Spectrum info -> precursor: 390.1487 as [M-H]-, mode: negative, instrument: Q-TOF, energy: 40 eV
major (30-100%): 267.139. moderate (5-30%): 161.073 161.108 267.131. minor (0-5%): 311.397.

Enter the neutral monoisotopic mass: 391.1566
Which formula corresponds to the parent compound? C19H25N3O4S
For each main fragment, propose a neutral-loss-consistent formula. 161.108 C10H13N2-, 161.073 C9H9N2O-
Q: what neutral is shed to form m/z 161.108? C9H11NO4S
Translate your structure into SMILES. CC(C)Oc1ccc(S(=O)(=O)NC2(c3noc(C4CC4)n3)CCCC2)cc1
Compound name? N-[1-(5-cyclopropyl-1,2,4-oxadiazol-3-yl)cyclopentyl]-4-(propan-2-yloxy)benzene-1-sulfonamide
